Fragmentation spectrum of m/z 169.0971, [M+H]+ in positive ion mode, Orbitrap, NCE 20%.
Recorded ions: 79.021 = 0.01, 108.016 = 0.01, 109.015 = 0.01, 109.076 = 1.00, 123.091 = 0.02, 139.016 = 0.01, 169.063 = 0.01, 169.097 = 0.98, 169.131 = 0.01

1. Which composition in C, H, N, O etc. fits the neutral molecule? C8H12N2O2
2. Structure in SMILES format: Cc1c(CCC(=O)O)cnn1C
3. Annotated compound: 3-(1,5-dimethyl-1H-pyrazol-4-yl)propanoic acid
